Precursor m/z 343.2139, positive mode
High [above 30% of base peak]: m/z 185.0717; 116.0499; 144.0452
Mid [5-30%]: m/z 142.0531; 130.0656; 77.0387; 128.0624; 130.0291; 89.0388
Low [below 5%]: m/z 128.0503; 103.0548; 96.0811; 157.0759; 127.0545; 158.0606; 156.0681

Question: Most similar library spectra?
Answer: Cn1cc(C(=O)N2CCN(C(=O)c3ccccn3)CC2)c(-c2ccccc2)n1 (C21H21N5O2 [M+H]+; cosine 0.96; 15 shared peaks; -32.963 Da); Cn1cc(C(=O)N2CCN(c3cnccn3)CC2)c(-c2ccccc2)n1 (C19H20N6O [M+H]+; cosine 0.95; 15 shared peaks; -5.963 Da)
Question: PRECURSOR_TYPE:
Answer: [M+H]+
Question: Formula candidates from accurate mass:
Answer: C13H32Cl2N6 (+0.2 ppm), C14H29F3N4S (+0.4 ppm), C19H26N4O2 (+3.1 ppm); 32 CHNOPSFCl formulas within 10 ppm
Question: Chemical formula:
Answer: C19H26N4O2
Question: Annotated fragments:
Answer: 185.0717 C11H9N2O+; 157.0759 C10H9N2+; 156.0681 C10H8N2+; 142.0531 C9H6N2+; 128.0503 C9H6N+; 96.0811 C6H10N+; 77.0387 C6H5+
Question: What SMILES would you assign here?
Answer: COC1CC(CN(C)C(=O)c2cn(C)nc2-c2ccccc2)N(C)C1
Question: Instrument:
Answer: Bruker timsTOF Pro 2
Question: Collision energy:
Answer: 60 eV
Question: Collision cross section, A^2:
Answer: 182.2
